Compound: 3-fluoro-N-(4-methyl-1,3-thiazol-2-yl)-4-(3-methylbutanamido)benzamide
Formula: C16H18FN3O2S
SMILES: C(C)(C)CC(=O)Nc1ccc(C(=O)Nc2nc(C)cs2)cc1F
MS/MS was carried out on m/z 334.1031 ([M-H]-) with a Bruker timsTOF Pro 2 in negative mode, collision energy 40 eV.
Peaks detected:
+++ (over 30%): [242.0933 262.0997]
++ (5 to 30%): [112.0101 [C4H4N2S-] 113.0180 [C4H5N2S-] 174.0925 [C11H12NO-] 199.0389 199.0881 [C12H11N2O-]]
+ (up to 5%): [158.0613 [C10H8NO-] 218.0280 230.0393 [C11H8N3OS-] 244.0793 268.0816 314.0959 [C16H16N3O2S-] 334.1028 [C16H17FN3O2S-]]
